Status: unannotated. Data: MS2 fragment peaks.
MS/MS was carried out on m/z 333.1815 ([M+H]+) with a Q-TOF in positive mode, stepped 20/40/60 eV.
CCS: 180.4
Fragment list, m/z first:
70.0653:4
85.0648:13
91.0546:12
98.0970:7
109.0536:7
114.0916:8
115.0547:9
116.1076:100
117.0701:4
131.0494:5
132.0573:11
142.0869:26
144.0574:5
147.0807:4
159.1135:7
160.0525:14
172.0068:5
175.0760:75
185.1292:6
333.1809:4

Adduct [M+H]+ -> M = 333.1815 - 1.0073 = 332.1742 Da
With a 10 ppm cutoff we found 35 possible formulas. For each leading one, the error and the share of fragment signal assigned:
C9H26FN6O4P +1.5 ppm, 73%
C18H24N2O4 +1.9 ppm, 96%
C14H20N8O2 +9.9 ppm, 96%
While C18H24N2O4 and C14H20N8O2 explain an equal share of the peaks, the assignment goes to C18H24N2O4 (+1.9 ppm, RDBE 8).
Fragments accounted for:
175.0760 C11H11O2+, loss of C7H14N2O2
160.0525 C10H8O2+, loss of C8H17N2O2
142.0869 C7H12NO2+, loss of C11H13NO2
132.0573 C9H8O+, loss of C9H17N2O3
116.1076 C6H14NO+, loss of C12H11NO3
91.0546 C7H7+, loss of C11H18N2O4
85.0648 C5H9O+, loss of C13H16N2O3
Substructures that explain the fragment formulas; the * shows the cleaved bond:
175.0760 *C(C)c1cc2cccc(OC)c2o1
142.0869 *C(=O)N(C)CC1CCCO1
116.1076 *N(C)CC1CCCO1
85.0648 *CC1CCCO1
Formula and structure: C18H24N2O4; COc1cccc2cc(C(C)NC(=O)N(C)CC3CCCO3)oc12
